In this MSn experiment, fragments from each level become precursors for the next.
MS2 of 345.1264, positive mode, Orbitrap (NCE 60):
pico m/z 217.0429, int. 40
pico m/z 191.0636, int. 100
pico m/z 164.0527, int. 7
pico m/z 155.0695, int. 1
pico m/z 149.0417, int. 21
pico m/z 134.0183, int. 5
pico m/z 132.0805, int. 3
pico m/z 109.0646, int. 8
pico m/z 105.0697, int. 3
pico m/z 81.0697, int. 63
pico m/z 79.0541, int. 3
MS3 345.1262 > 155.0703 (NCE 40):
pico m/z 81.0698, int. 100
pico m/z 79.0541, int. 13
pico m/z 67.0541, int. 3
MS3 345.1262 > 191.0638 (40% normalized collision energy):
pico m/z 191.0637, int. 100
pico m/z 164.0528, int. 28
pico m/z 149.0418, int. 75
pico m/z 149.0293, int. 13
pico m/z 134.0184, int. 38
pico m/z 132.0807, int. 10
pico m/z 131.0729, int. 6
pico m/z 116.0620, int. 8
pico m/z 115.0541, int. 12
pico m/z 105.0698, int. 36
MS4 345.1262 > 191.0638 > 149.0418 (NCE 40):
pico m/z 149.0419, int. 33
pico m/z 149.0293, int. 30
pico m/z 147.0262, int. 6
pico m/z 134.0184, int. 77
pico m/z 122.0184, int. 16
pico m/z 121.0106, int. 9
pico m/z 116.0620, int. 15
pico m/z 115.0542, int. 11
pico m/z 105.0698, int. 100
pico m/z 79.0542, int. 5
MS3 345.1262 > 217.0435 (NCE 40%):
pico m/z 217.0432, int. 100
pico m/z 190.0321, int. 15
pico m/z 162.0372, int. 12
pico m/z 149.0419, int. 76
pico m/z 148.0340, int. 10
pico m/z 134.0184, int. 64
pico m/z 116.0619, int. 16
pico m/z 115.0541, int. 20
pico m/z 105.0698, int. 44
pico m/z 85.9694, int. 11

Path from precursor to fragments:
C18H21N2O3S+ -(C10H10N2S)-> C8H11O3+
C18H21N2O3S+ -(C8H10O3)-> C10H11N2S+ -(CH2N2)-> C9H9S+
C18H21N2O3S+ -(C7H12O2)-> C11H9N2OS+
Adduct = [M+H]+
Formula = C18H20N2O3S
Smiles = Cc1ccc(-c2csc(NC(=O)C3CCCCC3C(=O)O)n2)cc1
